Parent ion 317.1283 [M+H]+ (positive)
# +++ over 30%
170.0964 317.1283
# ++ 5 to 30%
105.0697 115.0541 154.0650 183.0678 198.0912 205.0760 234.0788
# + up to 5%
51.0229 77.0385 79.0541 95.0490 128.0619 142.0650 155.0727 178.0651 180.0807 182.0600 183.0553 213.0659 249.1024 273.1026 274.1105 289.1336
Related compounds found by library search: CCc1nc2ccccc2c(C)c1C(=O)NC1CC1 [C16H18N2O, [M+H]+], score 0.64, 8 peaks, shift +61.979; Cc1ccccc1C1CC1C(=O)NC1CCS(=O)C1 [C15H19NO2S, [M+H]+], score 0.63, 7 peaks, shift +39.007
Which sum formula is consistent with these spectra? C20H16N2O2
Anyone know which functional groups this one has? benzene ring, furan, pyrimidine
Propose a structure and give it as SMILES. Cc1ccc(-n2c(-c3ccco3)nc3ccccc3c2=O)c(C)c1
Which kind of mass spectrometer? Orbitrap ID-X, MSn scans merged into one pseudo-MS2
Which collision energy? merged NCE 20/40/60
